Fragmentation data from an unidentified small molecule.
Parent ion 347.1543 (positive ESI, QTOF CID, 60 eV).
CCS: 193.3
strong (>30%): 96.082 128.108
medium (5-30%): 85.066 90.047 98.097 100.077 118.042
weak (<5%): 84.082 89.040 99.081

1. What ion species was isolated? [M+H]+
2. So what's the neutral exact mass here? 346.1463
3. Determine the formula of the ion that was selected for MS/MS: C17H23N4O2S+
4. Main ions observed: 128.108 C7H14NO+; 98.097 C6H12N+; 96.082 C6H10N+; 90.047 C7H6+; 85.066 C5H9O+
5. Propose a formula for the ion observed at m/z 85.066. C5H9O+
6. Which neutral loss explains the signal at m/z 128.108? C10H9N3OS
7. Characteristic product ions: 84.082 = tetrahydropyridinium (piperidine type)
8. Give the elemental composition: C17H22N4O2S
9. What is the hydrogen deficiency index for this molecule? 9
10. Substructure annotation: amide; methoxy; tertiary amine; benzene ring; piperidine
11. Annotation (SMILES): COC1CCCN(Cc2nnc(C(=O)Nc3ccc(C)cc3)s2)C1
